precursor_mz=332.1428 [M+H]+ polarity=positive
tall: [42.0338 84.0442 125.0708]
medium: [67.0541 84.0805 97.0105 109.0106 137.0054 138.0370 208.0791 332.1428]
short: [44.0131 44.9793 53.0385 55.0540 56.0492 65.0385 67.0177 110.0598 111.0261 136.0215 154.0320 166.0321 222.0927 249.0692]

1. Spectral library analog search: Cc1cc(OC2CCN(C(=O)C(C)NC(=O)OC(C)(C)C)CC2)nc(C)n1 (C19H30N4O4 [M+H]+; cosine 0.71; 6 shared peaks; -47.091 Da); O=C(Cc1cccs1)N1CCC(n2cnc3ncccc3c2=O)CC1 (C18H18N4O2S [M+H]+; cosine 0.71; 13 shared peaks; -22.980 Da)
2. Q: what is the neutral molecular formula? C17H21N3O2S
3. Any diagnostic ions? 84.0805 = tetrahydropyridinium (piperidine type)
4. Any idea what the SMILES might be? Cc1cc(OC2CCN(C(=O)Cc3ccsc3)CC2)nc(C)n1
5. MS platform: Orbitrap ID-X, MSn scans merged into one pseudo-MS2
6. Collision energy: stepped or merged NCE 15/20/40/60
